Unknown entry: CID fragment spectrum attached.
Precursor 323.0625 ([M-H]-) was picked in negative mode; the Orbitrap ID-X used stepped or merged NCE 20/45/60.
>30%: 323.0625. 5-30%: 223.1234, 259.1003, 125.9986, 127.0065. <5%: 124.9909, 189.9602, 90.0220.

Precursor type [M-H]-; M(neutral) = 323.0625 + 1.0073 = 324.0698 Da.
Filtering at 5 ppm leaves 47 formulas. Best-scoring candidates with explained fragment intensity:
C14H17N2O3PS +0.1 ppm, 71%
C15H17ClN2O2S -0.5 ppm, 100%
C10H14F2N4O4S -1.9 ppm, 71%
C11H18FN2O4PS -3.4 ppm, 71%
C15H17ClN2O2S is favoured by the fragmentation data (-0.5 ppm; RDBE 8).
With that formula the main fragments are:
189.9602 C5H3ClN2O2S-, loss of C10H13
127.0065 C5H4ClN2-, loss of C10H12O2S
125.9986 C5H3ClN2-, loss of C10H13O2S
124.9909 C5H2ClN2-, loss of C10H14O2S
90.0220 C5H2N2-, loss of C10H14ClO2S
The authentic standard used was N-(5-chloro-2-pyridinyl)-2,3,5,6-tetramethylbenzenesulfonamide, C15H17ClN2O2S, SMILES Cc1cc(C)c(C)c(S(=O)(=O)Nc2ccc(Cl)cn2)c1C.
